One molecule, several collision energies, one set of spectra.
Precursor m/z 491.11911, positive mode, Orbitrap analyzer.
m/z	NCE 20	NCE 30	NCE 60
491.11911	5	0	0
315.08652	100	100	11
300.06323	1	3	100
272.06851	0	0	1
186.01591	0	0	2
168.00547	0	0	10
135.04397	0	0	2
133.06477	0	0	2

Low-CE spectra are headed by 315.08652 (C17H15O6+); high-CE spectra are headed by 300.06323 (C16H12O6+).
What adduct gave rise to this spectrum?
[M+H]+
Fragment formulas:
315.08652 C17H15O6+, 300.06323 C16H12O6+
Formula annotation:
C23H22O12
Proposed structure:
COc1ccc(-c2cc(=O)c3c(O)c(OC)c(OC4OC(C(=O)O)C(O)C(O)C4O)cc3o2)cc1
Library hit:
Comanthoside B
Detected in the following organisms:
Comanthosphace japonica
